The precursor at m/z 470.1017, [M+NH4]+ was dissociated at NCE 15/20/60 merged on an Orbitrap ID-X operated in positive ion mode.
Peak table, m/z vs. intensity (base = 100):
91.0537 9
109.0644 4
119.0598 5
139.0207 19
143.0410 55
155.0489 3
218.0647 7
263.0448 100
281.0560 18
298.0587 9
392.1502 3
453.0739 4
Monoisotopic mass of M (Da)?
452.0676
Which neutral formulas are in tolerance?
C20H18F2N2O4S2 (+0.6 ppm), C24H13N4O4P (+1.0 ppm), C23H17O8P (+3.9 ppm); 200 CHNOPSFCl formulas within 5 ppm
What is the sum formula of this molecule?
C20H18F2N2O4S2
Identify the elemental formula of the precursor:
C20H22F2N3O4S2+
Fragment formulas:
453.0739 C20H19F2N2O4S2+, 143.0410 C6H5F2N2+, 139.0207 C7H7OS+, 91.0537 C7H7+
Can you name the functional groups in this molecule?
aniline nitrogen; sulfonamide; benzene ring; aryl fluoride
What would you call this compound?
N,N'-(4,5-Difluoro-1,2-phenylene)bis(4-methylbenzenesulfonamide)
Propose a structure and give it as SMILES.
Cc1ccc(S(=O)(=O)Nc2cc(F)c(F)cc2NS(=O)(=O)c2ccc(C)cc2)cc1
